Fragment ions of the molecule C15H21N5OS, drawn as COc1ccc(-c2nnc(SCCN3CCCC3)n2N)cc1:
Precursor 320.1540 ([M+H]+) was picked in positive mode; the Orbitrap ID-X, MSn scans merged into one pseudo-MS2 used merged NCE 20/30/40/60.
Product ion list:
+++ 30-100%: m/z 98.096 [C6H12N+] 56.049 [C3H6N+]
++ 5-30%: m/z 220.090 55.054 [C4H7+]
+ 0-5%: m/z 320.154 [C15H22N5OS+] 177.048 44.049 [C2H6N+]
